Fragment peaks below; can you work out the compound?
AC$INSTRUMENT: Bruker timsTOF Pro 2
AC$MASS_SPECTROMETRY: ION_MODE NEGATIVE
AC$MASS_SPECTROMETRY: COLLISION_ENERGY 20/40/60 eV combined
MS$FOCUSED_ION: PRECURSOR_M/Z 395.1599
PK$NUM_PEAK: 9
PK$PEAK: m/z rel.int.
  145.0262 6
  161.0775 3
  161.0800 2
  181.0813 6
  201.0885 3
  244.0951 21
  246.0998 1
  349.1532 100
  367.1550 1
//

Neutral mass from [M+HCOO]-: 395.1599 - 44.9982 = 350.1617 Da.
53 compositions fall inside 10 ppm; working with C19H21F3N2O (+3.1 ppm; RDBE 9).
Identify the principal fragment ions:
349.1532 C19H20F3N2O-, loss of formic acid from the adduct (CH2O2)
244.0951 C12H13F3NO-, loss of C8H9NO2
145.0262 C7H4F3-, loss of C13H18N2O3
Annotated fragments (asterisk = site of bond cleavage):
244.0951 *C(C)C(=O)NC(C)c1cccc(C(F)(F)F)c1
145.0262 *c1cccc(C(F)(F)F)c1
Everything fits CC(NC(=O)C(C)C(N)c1ccccc1)c1cccc(C(F)(F)F)c1, a C19H21F3N2O molecule.
